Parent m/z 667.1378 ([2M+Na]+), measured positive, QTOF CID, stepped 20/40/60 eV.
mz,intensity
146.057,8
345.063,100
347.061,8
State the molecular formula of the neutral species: C13H14N4O4S. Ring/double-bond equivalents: 9. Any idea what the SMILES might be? COC(=O)c1ccc(S(=O)(=O)N2CCCn3ncnc32)cc1.
